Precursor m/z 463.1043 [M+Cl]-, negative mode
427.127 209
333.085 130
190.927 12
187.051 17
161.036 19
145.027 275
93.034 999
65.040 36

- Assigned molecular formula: C23H19F3N2O3
- Anyone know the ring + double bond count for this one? 14
- What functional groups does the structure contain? amide, benzene ring, trifluoromethyl
- Elucidated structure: O(CCNC(=O)c1ccccc1NC(=O)c1ccccc1C(F)(F)F)c1ccccc1
- Instrument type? Orbitrap ID-X, MSn scans merged into one pseudo-MS2
- Collision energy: stepped or merged NCE 15/20/40/60
